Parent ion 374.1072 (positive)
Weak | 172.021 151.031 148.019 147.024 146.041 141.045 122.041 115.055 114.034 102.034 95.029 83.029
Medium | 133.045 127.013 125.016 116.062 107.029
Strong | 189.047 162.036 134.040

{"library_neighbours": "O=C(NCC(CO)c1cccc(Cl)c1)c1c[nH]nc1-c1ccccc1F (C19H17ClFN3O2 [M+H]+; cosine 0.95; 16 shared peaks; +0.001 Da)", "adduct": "[M+H]+", "candidate_formulas": "C15H18F2N3O4P (-1.0 ppm), C19H17ClFN3O2 (+1.6 ppm), C13H17F5N3O2P (+5.5 ppm), C8H19ClF3N5O6 (+6.2 ppm); 117 CHNOPSFCl formulas within 10 ppm", "formula": "C19H17ClFN3O2", "smiles": "O=C(NCC(CO)c1ccc(Cl)cc1)c1c[nH]nc1-c1ccccc1F", "instrument": "Bruker timsTOF Pro 2", "collision_energy": "60 eV", "ccs": "181.9"}
